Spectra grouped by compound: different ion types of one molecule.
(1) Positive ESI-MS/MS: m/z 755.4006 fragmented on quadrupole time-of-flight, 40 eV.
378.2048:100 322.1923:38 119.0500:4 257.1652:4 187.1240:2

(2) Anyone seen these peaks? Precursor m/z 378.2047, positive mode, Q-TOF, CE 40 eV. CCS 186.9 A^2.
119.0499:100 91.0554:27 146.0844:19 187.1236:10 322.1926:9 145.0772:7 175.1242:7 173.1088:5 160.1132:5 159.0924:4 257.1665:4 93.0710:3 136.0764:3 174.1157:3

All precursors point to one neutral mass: 377.1967 from 755.4006 as [2M+H]+; 377.1974 from 378.2047 as [M+H]+.
FORMULA: C20H23N7O
FRAGMENTS: from the [M+H]+ precursor, 187.1236 C12H15N2+, 146.0844 C9H10N2+, 145.0772 C9H9N2+, 119.0499 C8H7O+, 91.0554 C7H7+
SMILES: Cc1cccc(C(=O)NCC23CCCC2CN(c2ccc4nnnn4n2)C3)c1
